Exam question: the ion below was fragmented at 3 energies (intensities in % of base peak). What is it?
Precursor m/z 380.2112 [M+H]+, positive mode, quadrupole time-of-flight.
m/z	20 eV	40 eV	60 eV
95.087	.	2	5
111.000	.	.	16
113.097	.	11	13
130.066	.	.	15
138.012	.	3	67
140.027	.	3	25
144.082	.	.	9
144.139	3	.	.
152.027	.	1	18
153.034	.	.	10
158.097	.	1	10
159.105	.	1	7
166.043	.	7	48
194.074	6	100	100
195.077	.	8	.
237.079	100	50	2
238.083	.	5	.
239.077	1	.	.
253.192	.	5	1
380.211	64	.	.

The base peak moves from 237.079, C12H14ClN2O+, at the lowest energy to 194.074, C11H13ClN+, at the highest.
{"fragments": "237.079 C12H14ClN2O+, 194.074 C11H13ClN+, 166.043 C9H9ClN+, 152.027 C8H7ClN+, 140.027 C7H7ClN+, 138.012 C7H5ClN+, 130.066 C9H8N+, 113.097 C7H13O+", "formula": "C20H30ClN3O2", "smiles": "C1(NC(=O)N(C)CCC2CCOCC2)CCCN(c2ccccc2Cl)C1"}
